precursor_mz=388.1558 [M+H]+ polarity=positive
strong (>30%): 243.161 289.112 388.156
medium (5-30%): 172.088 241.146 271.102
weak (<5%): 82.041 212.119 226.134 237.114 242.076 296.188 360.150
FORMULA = C17H21N7O2S
RDBE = 11
SMILES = Cn1nncc1S(=O)(=O)N1Cc2cnn(-c3ccccn3)c2CC(C)(C)C1
INSTRUMENT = Bruker timsTOF Pro 2
COLLISION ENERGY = 20 eV
CCS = 186.2
